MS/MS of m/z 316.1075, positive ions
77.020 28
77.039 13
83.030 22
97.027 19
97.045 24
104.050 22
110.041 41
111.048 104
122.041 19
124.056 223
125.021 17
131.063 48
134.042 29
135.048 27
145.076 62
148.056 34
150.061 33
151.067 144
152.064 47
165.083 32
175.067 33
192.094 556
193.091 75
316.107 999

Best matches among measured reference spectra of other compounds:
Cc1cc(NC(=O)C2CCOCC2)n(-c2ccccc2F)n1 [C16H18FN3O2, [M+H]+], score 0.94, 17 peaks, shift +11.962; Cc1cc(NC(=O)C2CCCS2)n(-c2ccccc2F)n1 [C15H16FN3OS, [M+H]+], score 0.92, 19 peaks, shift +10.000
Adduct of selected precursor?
[M+H]+
Which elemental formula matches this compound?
C14H13F4N3O
State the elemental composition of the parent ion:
C14H14F4N3O+
Fragment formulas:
175.067 C10H8FN2+
Structural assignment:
Cc1cc(NC(=O)CCC(F)(F)F)n(-c2ccccc2F)n1
Title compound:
4,4,4-trifluoro-N-[1-(2-fluorophenyl)-3-methyl-1H-pyrazol-5-yl]butanamide
Instrument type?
Bruker timsTOF Pro 2
Energy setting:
stepped 20/40/60 eV
